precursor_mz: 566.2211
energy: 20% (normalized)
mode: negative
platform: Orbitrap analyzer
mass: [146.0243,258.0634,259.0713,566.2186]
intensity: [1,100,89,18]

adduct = [M-H]-
candidate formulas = C31H38Cl2F3NO (+0.2 ppm), C32H30FN5O4 (+0.3 ppm), C20H42NO15P (-1.5 ppm), C27H40Cl2N5O2P (-2.3 ppm), C23H44ClF2NO6S2 (+3.0 ppm); 218 CHNOPSFCl formulas within 5 ppm
formula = C32H30FN5O4
fragments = 259.0713 C13H11N2O4-
smiles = N#Cc1ccc(N2CCN(Cc3ccc(COc4cccc5c4CN(C4CCC(=O)NC4=O)C5=O)cc3)CC2)c(F)c1
name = Mezigdomide
